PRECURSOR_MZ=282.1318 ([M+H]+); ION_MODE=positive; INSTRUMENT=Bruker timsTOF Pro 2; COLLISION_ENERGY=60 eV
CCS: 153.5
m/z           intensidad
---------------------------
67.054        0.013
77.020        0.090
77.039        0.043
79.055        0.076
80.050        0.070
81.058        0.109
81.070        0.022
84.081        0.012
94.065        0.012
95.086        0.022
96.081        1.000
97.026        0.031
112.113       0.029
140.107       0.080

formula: C12H18F3NO3
smiles: CC(C(=O)N1CCCC(CCC(=O)O)C1)C(F)(F)F
name: 3-[1-(3,3,3-trifluoro-2-methylpropanoyl)piperidin-3-yl]propanoic acid
